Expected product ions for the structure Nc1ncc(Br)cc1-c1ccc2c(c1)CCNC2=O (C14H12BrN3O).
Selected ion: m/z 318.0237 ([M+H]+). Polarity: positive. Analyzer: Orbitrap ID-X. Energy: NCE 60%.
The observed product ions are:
[195.092, 1.00]  [259.995, 0.76]  [179.073, 0.57]  [275.018, 0.44]  [258.987, 0.43]  [181.076, 0.31]  [262.010, 0.30]  [318.024, 0.28]  [300.997, 0.22]  [196.100, 0.19]  [257.991, 0.19]  [238.098, 0.18]
